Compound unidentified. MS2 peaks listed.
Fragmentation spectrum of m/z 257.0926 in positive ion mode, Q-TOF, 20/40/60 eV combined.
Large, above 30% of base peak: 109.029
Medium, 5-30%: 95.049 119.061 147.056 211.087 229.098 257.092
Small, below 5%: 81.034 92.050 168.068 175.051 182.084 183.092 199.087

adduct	[M+H]+
neutral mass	256.0848
fragments	229.098 C13H13N2O2+; 211.087 C13H11N2O+; 147.056 C8H7N2O+; 119.061 C7H7N2+; 109.029 C6H5O2+
neutral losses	CO (carbon monoxide) to 229.098
formula	C14H12N2O3
groups	amide; lactam; benzene ring; furan
smiles	Cc1ccoc1C(=O)N1CC(=O)Nc2ccccc21
